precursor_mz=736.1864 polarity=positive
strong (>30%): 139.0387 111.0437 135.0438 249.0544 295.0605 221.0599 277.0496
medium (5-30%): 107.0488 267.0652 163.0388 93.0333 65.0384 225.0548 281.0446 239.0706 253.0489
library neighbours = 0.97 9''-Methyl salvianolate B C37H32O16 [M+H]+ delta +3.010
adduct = [M+NH4]+
formula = C36H30O16
diagnostic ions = 163.0388 = caffeoyl acylium, 107.0488 = hydroxybenzyl
class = Phenylpropanoids and polyketides / 2-arylbenzofuran flavonoids
smiles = O=C(C=Cc1ccc(O)c2c1C(C(=O)OC(Cc1ccc(O)c(O)c1)C(=O)O)C(c1ccc(O)c(O)c1)O2)OC(Cc1ccc(O)c(O)c1)C(=O)O
name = Salvianolic acid B
reported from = Salvia miltiorrhiza, Salvia yunnanensis, Salvia chinensis, Lithospermum erythrorhizon, among others
instrument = Orbitrap ID-X
collision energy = NCE 60%
